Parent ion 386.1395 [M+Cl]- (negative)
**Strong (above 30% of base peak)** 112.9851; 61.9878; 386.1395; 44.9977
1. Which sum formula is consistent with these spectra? C19H21N5O2
2. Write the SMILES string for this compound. COc1cccc(CCNC(=O)NCc2ccc(-n3ccnc3)nc2)c1
3. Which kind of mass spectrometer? Orbitrap ID-X
4. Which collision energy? NCE 15/20/60 merged
